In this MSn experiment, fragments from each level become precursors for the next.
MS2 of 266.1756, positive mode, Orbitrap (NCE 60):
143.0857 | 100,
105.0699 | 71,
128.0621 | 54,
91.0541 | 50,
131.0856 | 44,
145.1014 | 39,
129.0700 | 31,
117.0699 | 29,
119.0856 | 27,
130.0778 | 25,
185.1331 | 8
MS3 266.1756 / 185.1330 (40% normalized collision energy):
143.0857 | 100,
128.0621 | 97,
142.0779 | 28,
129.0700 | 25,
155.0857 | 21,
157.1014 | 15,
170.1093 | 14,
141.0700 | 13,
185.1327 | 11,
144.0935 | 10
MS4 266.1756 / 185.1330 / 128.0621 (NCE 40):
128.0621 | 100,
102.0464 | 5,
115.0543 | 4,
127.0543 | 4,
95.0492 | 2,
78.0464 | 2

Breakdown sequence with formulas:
C15H24NO3+, minus CH7NO3 gives C14H17+, minus C4H9 gives C10H8+
Anyone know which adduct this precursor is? [M+NH4]+
Molecular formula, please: C15H20O3
Best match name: Arteannuin B
Deduced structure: C=C1C(=O)OC23C1CCC(C)C2CCC1(C)OC13
